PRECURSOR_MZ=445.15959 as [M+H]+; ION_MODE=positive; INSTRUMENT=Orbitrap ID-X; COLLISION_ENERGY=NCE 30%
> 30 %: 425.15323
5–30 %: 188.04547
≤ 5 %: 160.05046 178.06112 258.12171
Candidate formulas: C21H19F3N6O2 (+0.3 ppm), C14H28N4O10S (-0.7 ppm), C15H29FN4O6S2 (+2.4 ppm), C15H30ClN4O7P (-3.9 ppm); 126 CHNOPSFCl formulas within 5 ppm. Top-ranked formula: C21H19F3N6O2. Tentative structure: O=C(Cn1cnc2ncccc2c1=O)N1CC2CN(c3ccc(C(F)(F)F)cn3)CC2C1.
